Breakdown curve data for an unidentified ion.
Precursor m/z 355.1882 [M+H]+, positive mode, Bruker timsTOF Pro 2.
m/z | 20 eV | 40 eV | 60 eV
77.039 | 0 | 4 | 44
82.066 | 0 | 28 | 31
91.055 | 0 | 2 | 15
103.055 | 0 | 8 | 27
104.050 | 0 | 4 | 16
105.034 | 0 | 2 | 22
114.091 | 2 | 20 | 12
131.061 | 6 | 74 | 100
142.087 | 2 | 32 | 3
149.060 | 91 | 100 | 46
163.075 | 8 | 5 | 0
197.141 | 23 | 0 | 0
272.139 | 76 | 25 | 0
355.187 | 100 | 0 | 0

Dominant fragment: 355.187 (C18H23N6O2+) at low energy, 131.061 (C8H7N2+) at high energy.
{"formula": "C18H22N6O2", "smiles": "COC1CC(Cn2ccc(N)n2)N(C(=O)Cn2ncc3ccccc32)C1", "name": "1-[(2S,4R)-2-[(3-amino-1H-pyrazol-1-yl)methyl]-4-methoxypyrrolidin-1-yl]-2-(1H-indazol-1-yl)ethan-1-one"}
